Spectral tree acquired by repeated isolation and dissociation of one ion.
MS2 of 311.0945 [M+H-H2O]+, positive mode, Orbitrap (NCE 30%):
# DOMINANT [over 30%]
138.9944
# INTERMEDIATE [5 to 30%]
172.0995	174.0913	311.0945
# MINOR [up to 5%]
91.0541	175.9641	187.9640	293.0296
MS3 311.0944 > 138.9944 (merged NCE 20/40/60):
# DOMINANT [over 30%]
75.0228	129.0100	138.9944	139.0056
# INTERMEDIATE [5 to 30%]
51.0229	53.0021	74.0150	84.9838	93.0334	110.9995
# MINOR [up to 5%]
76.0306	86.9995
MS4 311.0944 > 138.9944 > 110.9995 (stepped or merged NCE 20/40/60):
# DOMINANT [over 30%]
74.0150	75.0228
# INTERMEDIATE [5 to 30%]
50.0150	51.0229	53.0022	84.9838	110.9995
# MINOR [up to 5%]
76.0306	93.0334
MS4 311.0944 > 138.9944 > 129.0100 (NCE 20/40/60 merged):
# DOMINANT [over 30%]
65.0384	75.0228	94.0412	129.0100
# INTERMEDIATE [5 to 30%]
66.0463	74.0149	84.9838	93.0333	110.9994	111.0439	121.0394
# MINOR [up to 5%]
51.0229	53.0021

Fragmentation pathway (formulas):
C18H16ClN2O+ -(C11H12N2)-> C7H4ClO+ -(CO)-> C6H4Cl+
{"formula": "C18H17ClN2O2", "smiles": "Cn1cc(C(O)CNC(=O)c2cccc(Cl)c2)c2ccccc21"}
